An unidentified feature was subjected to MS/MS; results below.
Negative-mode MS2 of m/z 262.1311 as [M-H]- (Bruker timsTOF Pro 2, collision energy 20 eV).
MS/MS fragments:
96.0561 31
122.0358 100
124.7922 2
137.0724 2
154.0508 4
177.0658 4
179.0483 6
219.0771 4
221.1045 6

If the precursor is [M-H]-, then M = 262.1311 + 1.0073 = 263.1384 Da.
Elemental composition C12H17N5O2 (+0.6 ppm, RDBE 7), picked from 9 formulas within 10 ppm.
Which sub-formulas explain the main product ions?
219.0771 C9H9N5O2-, loss of C3H7
122.0358 C5H4N3O-, loss of C7H12N2O
96.0561 C4H6N3-, loss of C8H10N2O2
Which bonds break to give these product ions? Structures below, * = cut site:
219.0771 *c1onc(C)c1NC(=O)Nc1cc(C)n[nH]1
122.0358 *C(=O)Nc1cc(C)n[nH]1
96.0561 *Nc1cc(C)n[nH]1
Output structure c1(NC(=O)Nc2cc(C)n[nH]2)c(C)noc1C(C)C, formula C12H17N5O2.
